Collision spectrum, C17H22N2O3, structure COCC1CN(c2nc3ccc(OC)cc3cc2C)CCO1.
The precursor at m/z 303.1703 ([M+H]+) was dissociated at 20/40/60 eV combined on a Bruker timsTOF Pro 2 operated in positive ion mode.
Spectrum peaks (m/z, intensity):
116.051 / 9 | 172.076 / 10 | 172.100 / 22 | 200.096 / 11 | 213.104 / 6
215.119 / 35 | 271.145 / 11 | 303.171 / 100
Ion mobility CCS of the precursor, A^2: 167.9
